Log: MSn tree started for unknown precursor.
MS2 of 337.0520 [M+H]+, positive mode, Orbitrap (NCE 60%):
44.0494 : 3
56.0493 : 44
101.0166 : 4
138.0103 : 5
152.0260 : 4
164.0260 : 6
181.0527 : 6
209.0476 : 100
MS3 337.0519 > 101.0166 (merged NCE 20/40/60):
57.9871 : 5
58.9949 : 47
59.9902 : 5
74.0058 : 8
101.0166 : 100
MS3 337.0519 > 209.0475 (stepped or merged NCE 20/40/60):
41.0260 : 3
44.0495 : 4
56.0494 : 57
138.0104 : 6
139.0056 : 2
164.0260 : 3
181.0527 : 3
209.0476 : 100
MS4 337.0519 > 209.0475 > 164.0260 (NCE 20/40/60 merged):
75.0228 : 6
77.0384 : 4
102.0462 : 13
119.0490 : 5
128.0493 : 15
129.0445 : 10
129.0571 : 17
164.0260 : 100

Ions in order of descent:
C14H14ClN4O2S+ -(C11H9ClN2O2)-> C3H5N2S+
C14H14ClN4O2S+ -(C4H4N2OS)-> C10H10ClN2O+ -(CH3NO)-> C9H7ClN+
formula	C14H13ClN4O2S
smiles	C1(=O)N(CC(=O)Nc2nccs2)CCN1c1cccc(Cl)c1
